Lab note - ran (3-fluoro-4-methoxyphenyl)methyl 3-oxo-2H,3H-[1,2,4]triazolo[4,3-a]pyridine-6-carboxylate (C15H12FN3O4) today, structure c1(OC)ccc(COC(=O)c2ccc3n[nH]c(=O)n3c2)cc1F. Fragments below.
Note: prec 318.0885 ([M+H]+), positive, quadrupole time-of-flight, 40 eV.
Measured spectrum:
#ProductMz | Rel. Int. | assignment
77.0389 | 5 | C6H5+
105.0340 | 6 | C7H5O+
119.0246 | 19 | 
121.0400 | 12 | 
123.0321 | 5 | 
134.0358 | 6 | 
139.0560 | 100 | C8H8FO+
151.0511 | 6 | 
152.0582 | 8 | 
162.0308 | 12 | 
179.0337 | 11 | 
194.0569 | 48 | 
Collision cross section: 180.1
